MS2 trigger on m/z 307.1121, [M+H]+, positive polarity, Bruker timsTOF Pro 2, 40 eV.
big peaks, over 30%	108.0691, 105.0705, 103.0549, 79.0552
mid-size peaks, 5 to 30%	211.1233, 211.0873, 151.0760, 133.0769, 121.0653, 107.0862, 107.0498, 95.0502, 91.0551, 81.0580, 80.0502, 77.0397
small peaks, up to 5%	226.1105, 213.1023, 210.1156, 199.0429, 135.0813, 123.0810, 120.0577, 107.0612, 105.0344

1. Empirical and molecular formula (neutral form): C15H18N2O3S
2. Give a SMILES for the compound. c1(OC)ccc(CC)cc1S(=O)(=O)Nc1cccc(C)n1
